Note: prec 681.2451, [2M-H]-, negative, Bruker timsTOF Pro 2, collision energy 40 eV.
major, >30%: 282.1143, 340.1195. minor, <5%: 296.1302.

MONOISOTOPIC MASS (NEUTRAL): 341.1263. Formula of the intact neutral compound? C19H19NO5. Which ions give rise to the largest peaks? 340.1195 C19H18NO5-; 296.1302 C18H18NO3-; 282.1143 C17H16NO3-. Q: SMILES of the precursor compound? O=C(O)COc1cccc(NC(=O)Cc2ccc3c(c2)CCCO3)c1.
